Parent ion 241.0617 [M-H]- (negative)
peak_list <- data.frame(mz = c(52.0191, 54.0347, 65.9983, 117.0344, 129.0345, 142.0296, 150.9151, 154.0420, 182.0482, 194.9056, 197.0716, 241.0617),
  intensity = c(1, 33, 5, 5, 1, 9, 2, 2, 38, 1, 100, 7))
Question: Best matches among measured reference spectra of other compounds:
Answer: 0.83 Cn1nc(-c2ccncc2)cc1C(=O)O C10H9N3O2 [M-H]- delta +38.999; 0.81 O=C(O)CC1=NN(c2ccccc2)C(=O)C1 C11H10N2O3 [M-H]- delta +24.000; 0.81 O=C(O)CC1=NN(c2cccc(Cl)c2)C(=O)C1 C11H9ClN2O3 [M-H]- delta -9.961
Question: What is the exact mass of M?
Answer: 242.0691
Question: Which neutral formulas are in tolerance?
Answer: C13H10N2O3 (-0.7 ppm), C6H16ClN4O2P (-4.0 ppm), C8H13F3N2OS (-4.5 ppm), C8H19ClN2S2 (+4.8 ppm); 12 CHNOPSFCl formulas within 5 ppm
Question: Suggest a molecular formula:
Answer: C13H10N2O3
Question: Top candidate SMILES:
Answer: Cn1cc(C(=O)O)c(-c2coc3ccccc23)n1
Question: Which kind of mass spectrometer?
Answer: Orbitrap ID-X, MSn scans merged into one pseudo-MS2
Question: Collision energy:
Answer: merged NCE 15/20/40/60
